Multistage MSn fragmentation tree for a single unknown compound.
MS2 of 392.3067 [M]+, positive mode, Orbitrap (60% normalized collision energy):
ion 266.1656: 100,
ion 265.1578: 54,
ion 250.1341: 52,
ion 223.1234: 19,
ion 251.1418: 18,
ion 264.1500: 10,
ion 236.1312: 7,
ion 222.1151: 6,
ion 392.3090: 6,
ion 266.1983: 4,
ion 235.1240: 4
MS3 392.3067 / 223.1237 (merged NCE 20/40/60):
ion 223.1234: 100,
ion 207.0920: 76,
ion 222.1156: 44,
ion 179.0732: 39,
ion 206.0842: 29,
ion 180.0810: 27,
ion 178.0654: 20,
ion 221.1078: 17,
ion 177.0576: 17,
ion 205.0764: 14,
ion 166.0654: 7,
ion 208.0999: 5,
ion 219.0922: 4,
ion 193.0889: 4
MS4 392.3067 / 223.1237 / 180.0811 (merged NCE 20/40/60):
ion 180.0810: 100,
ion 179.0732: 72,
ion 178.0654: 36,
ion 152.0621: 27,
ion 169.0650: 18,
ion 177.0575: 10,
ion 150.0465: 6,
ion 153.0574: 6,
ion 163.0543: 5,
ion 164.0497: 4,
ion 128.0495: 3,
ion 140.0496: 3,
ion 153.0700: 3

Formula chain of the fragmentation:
C26H38N3+, minus C11H23N gives C15H15N2+, minus C2H5N gives C13H10N+
Question: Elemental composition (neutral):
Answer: C26H38N3+
Question: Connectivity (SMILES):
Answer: c1(N(C)C)ccc2cc3ccc(N(C)C)cc3[n+](CCCCCCCCC)c2c1
